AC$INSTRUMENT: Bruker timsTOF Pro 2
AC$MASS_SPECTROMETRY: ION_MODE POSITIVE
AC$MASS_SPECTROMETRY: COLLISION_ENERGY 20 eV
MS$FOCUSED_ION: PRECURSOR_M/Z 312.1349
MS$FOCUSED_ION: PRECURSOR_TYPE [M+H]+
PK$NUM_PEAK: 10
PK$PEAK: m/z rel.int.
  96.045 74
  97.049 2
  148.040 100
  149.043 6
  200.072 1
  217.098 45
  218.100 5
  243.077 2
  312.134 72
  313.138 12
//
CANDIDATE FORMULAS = C10H17N9OS (-0.2 ppm), C17H17N3O3 (+2.0 ppm), C9H18F5N3O3 (+2.5 ppm), C11H18N7O2P (+5.3 ppm), C12H23FNO5P (-7.0 ppm); 37 CHNOPSFCl formulas within 10 ppm
FORMULA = C17H17N3O3
PRECURSOR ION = C17H18N3O3+
NAME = 3-[(3R)-3-(pyridin-4-yloxy)pyrrolidine-1-carbonyl]benzamide
SMILES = NC(=O)c1cccc(C(=O)N2CCC(Oc3ccncc3)C2)c1
